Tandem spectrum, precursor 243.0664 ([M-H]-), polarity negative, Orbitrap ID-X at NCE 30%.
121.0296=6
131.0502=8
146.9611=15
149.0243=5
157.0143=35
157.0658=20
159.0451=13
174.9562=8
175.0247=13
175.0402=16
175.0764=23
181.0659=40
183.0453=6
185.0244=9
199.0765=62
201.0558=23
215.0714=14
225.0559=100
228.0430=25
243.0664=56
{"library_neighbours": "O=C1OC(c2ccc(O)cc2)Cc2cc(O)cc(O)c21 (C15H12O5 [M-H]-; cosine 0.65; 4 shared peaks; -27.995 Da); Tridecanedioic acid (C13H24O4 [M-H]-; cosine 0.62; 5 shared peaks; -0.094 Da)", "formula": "C14H12O4", "class": "Phenylpropanoids and polyketides / Stilbenes", "np_class": "Shikimates and Phenylpropanoids; Stilbenoids", "name": "Gnetol", "smiles": "Oc1cc(O)cc(C=Cc2c(O)cccc2O)c1", "reported_from": "Gnetum ula, Gnetum montanum, among others"}
